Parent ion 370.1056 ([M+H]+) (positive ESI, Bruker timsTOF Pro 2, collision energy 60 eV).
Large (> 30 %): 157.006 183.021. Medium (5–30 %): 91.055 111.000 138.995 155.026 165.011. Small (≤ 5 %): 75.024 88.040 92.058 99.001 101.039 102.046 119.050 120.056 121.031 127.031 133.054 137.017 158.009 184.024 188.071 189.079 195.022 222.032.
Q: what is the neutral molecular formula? C17H20ClNO6
Structural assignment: O=C(O)CN(C(=O)Cc1cc(Cl)c2c(c1)OCCO2)C1CCOCC1
Common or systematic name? 2-[2-(8-chloro-2,3-dihydro-1,4-benzodioxin-6-yl)-N-(oxan-4-yl)acetamido]acetic acid
